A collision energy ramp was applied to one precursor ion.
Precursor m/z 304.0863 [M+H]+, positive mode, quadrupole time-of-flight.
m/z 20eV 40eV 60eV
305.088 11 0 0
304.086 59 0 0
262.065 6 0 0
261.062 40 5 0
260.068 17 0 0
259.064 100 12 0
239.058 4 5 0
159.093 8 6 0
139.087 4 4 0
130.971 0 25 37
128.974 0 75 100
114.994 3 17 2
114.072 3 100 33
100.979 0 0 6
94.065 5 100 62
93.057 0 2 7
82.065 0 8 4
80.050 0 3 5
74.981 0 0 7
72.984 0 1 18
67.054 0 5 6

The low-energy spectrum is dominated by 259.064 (C11H13ClFN2O2+), the high-energy spectrum by 128.974 (C5H2ClO2+).
Peak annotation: 259.064 C11H13ClFN2O2+, 128.974 C5H2ClO2+, 114.072 C6H9FN+, 94.065 C6H8N+, 72.984 C3H2Cl+
Determine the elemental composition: C12H15ClFN3O3
Best-matching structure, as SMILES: NC(=O)CN1CC(F)CC1CNC(=O)c1ccc(Cl)o1
